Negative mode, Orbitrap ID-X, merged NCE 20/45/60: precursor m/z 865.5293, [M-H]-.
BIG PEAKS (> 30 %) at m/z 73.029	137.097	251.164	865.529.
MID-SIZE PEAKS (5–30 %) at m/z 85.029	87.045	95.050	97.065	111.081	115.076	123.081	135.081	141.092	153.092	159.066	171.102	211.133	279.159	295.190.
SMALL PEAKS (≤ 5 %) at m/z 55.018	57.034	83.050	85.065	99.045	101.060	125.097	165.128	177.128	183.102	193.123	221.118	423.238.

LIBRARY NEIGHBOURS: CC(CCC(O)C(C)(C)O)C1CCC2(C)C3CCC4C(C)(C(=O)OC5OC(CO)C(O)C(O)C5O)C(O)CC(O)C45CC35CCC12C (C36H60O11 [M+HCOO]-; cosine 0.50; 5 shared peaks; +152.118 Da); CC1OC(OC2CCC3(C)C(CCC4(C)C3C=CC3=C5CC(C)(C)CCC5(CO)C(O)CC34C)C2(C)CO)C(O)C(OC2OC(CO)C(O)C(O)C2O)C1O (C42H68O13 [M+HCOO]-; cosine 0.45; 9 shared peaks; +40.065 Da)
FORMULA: C47H78O14
PRECURSOR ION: C47H77O14-
FRAGMENTS: 251.164 C15H23O3-; 137.097 C9H13O-; 73.029 C3H5O2-
RDBE: 9
NP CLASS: Polyketides; Polyethers; Polyether ionophores
GROUPS: carboxylic acid, ketone, alcohol, methoxy
SMILES: C(=O)(C(C)=CC(C)C1OC2(CCC(C)(C3CC(OC4CCC(OC)C(C)O4)C(C)C4(OC(C5OC(O)(CO)C(C)CC5C)CC4C)O3)O2)CC(O)C1C)C(C)CC(C)C(=O)O
NAME: Dianemycin
REPORTED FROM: Streptomyces bingchenggensis, Streptomyces nanchangensis and others
